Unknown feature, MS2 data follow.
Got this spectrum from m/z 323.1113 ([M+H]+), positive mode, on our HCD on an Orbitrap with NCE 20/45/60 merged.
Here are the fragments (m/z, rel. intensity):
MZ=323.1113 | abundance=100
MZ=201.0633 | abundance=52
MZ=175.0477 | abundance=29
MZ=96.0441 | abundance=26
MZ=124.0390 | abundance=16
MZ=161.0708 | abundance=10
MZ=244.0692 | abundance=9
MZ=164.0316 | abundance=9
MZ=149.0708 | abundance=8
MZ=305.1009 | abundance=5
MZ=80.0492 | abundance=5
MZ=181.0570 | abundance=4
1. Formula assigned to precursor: C15H14F3N4O+
2. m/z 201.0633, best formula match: C9H8F3N2+
3. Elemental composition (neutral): C15H13F3N4O
4. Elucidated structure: O=C(NC1CN(c2cc(C(F)(F)F)ccn2)C1)c1ccccn1
